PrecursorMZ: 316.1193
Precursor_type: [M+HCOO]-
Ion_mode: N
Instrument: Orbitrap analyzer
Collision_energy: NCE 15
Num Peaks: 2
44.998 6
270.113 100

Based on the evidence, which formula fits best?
C16H17NO3
Formula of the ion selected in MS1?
C17H18NO5-
Inferred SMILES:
COc1cccc(CNC(=O)Cc2cccc(O)c2)c1
